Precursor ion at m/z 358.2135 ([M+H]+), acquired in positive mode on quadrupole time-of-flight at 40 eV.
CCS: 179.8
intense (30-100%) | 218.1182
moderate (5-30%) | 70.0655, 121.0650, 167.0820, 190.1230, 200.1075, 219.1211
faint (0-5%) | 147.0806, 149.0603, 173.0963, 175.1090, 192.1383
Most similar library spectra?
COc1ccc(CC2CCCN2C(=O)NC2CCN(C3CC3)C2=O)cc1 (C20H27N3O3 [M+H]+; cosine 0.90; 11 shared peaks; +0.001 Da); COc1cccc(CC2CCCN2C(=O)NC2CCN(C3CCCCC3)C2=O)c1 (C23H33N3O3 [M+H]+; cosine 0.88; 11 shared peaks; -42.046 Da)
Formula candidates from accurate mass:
C17H28FN3O4 (-0.5 ppm), C20H27N3O3 (+2.7 ppm), C10H25F2N9O3 (+3.9 ppm), C17H31N3O3S (-6.7 ppm), C13H32N3O6P (+9.4 ppm); 41 CHNOPSFCl formulas within 10 ppm
Which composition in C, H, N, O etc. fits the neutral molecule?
C20H27N3O3
For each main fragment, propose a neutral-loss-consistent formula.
218.1182 C13H16NO2+; 200.1075 C13H14NO+; 190.1230 C12H16NO+
How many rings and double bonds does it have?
9
Structure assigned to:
N-(1-cyclopropyl-2-oxopyrrolidin-3-yl)-2-[(3-methoxyphenyl)methyl]pyrrolidine-1-carboxamide
What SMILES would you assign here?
c1cc(CC2CCCN2C(=O)NC2CCN(C3CC3)C2=O)cc(OC)c1
